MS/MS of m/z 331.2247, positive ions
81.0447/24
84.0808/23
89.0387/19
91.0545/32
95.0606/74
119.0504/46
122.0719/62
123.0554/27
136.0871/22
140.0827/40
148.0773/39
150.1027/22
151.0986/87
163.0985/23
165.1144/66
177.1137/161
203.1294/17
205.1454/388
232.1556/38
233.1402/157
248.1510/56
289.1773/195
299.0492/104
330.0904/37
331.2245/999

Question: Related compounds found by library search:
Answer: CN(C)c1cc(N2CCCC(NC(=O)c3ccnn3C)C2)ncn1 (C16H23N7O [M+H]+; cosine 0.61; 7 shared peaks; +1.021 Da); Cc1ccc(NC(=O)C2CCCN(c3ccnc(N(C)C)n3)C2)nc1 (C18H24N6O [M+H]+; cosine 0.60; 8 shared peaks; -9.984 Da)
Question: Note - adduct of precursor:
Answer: [M+H]+
Question: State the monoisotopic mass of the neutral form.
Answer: 330.2168
Question: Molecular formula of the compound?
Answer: C17H26N6O
Question: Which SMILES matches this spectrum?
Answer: Cc1cc(N2CCCC(c3nc(C)no3)C2)nc(N(C)C(C)C)n1
Question: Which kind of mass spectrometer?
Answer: Bruker timsTOF Pro 2
Question: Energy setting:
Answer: stepped 20/40/60 eV
Question: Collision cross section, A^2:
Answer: 178.9
